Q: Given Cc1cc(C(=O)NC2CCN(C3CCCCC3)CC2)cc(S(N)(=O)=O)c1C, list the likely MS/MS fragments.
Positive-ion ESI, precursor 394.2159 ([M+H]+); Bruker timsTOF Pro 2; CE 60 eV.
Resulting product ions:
212.0386 ... 100
195.0120 ... 65
167.0164 ... 32
166.0092 ... 49
149.0060 ... 29
131.0500 ... 27
103.0550 ... 16
84.0821 ... 30
Collision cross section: 205.8
